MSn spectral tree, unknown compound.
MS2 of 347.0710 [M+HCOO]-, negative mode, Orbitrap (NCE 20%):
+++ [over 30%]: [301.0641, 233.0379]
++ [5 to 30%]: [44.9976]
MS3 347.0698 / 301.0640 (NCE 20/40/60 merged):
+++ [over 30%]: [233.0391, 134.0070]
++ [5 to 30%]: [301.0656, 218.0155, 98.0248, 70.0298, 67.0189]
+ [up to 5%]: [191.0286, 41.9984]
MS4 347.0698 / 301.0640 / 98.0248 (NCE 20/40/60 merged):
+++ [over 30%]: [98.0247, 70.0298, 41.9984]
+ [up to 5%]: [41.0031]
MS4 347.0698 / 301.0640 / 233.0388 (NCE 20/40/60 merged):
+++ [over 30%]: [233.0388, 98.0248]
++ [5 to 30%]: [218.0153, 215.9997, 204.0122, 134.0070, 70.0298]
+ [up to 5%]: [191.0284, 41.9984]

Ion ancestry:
C16H15N2O5S-, minus CH2O2 gives C15H13N2O3S-, minus C11H9NOS gives C4H4NO2-
C16H15N2O5S-, minus CH2O2 gives C15H13N2O3S-, minus C4H4O gives C11H9N2O2S-
FORMULA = C15H14N2O3S
SMILES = c1c(C(=O)NCC(C)(O)c2ccco2)ccc2ncsc12
